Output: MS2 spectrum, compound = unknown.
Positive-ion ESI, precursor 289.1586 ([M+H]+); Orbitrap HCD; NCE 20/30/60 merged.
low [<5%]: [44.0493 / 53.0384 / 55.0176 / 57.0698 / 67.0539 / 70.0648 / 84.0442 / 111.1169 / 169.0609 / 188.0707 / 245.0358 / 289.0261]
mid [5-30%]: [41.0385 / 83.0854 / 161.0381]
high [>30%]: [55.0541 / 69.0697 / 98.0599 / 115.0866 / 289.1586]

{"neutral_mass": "288.1508", "precursor_ion": "C13H25N2O3S+", "formula": "C13H24N2O3S", "groups": "lactam; sulfonamide", "smiles": "O=C1CC(CNS(=O)(=O)CCC2CCCCC2)CN1"}
